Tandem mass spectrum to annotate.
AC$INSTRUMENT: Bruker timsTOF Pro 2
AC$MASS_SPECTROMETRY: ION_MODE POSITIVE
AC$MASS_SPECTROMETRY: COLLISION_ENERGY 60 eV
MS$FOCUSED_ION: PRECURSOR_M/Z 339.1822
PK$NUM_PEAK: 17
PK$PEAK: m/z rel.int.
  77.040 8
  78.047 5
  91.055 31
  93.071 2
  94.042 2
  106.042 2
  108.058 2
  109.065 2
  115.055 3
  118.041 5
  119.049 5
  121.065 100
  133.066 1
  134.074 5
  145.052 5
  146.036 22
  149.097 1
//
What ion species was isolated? [M+H]+. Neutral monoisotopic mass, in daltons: 338.1743. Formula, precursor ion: C19H23N4O2+. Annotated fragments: 146.036 C7H4N3O+; 121.065 C8H9O+; 91.055 C7H7+. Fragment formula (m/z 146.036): C7H4N3O+. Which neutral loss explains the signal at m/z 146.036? C12H19NO. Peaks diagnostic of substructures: 121.065 = methoxybenzyl; 91.055 = benzyl/tropylium; 77.040 = phenyl. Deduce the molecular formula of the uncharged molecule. C19H22N4O2. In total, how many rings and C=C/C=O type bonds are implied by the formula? 11. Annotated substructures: amide; methoxy; benzene ring; imidazole; pyrimidine. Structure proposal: C(C)(Cc1ccc(OC)cc1)N(CC)C(=O)c1cn2cccnc2n1.
